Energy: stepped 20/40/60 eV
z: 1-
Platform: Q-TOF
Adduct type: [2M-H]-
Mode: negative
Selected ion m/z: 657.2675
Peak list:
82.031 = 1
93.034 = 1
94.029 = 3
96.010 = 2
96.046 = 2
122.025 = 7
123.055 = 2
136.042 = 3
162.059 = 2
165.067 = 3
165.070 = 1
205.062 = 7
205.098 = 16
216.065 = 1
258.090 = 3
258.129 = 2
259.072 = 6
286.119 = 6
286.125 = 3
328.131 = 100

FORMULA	C17H19N3O4
FRAGMENTS	328.131 C17H18N3O4-; 205.098 C11H13N2O2-; 122.025 C6H4NO2-
GROUPS	amide; phenol; benzene ring; piperazine
SMILES	Cc1cc(CC(=O)N2CCN(C(=O)c3cccc(O)c3)CC2)no1
